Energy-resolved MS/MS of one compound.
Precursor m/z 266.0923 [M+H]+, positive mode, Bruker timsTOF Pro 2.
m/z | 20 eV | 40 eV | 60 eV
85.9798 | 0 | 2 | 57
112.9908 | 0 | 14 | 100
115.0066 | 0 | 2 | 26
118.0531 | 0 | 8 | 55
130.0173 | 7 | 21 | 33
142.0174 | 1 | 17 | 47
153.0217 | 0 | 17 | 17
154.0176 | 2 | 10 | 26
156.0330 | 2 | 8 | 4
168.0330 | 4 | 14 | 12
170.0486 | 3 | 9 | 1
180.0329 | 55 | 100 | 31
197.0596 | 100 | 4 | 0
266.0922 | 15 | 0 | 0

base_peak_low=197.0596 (C8H10ClN4+); base_peak_high=112.9908 (C4H2ClN2+)
Determine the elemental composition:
C10H12ClN7
What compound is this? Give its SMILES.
NC1CN(c2ncc(Cl)cn2)CC1n1ccnn1
